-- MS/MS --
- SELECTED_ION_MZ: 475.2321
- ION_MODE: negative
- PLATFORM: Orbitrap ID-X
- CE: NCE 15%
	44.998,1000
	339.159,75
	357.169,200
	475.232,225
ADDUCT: [M+HCOO]-
FORMULA: C25H34O6
FRAGMENTS: 357.169 C21H25O5-, 339.159 C21H23O4-, 44.998 CHO2-
SMILES: CCCC1OC2CC3C4CCC5=CC(=O)C=CC5(C)C4C(O)CC3(C)C2(C(=O)CO)O1
NAME: budesonide
